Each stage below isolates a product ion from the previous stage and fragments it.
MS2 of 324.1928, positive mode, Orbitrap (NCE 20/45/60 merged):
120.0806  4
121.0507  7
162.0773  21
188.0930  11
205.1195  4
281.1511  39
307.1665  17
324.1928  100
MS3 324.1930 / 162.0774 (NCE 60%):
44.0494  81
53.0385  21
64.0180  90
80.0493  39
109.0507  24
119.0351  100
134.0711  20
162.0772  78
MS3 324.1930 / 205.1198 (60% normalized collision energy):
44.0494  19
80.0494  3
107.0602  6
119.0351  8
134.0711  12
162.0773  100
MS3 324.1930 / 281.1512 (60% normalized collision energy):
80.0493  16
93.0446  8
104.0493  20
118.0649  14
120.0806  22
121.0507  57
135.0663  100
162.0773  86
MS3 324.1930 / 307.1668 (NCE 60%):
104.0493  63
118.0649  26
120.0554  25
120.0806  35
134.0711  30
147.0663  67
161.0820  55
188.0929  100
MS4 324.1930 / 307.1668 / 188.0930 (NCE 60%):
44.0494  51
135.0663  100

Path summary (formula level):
C17H22N7+, minus C10H14N2 gives C7H8N5+
C17H22N7+, minus C8H9N gives C9H13N6+
C17H22N7+, minus C2H5N gives C15H17N6+
C17H22N7+, minus H3N gives C17H19N6+, minus C8H9N gives C9H10N5+
1. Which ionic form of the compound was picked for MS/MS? [M+H]+
2. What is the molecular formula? C17H21N7
3. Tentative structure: NCCn1ncc2c(N3CCN(c4ccccc4)CC3)ncnc21
